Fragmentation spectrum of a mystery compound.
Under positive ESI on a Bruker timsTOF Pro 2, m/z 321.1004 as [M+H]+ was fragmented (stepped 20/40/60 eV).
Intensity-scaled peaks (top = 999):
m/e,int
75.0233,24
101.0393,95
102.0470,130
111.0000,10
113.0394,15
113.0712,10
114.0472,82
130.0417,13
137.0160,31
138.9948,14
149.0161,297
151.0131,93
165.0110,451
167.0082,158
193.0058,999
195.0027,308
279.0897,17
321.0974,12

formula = C16H17ClN2O3
smiles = CC(=O)N1CCN(C(=O)C2=Cc3cc(Cl)ccc3OC2)CC1
